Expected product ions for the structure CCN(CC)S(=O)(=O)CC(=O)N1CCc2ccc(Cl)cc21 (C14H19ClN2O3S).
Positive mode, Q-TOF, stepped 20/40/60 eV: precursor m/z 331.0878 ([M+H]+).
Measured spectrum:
257.999	35
194.037	28
166.042	100
159.068	16
131.073	45
130.066	55
74.097	43
